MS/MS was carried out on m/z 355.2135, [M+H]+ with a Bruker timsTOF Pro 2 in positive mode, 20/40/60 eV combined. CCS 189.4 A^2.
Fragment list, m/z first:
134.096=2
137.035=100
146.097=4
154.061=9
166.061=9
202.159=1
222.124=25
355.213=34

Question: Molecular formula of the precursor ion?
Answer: C20H27N4O2+
Question: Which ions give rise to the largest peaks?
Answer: 222.124 C11H16N3O2+; 166.061 C7H8N3O2+; 154.061 C6H8N3O2+; 146.097 C10H12N+; 137.035 C6H5N2O2+
Question: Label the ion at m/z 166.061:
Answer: C7H8N3O2+
Question: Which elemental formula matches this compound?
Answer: C20H26N4O2
Question: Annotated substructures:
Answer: amide; tertiary amine; benzene ring; pyrazole
Question: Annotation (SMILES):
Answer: CC(C)C(CNC(=O)c1cc2n(n1)CCO2)N1CCc2ccccc2C1
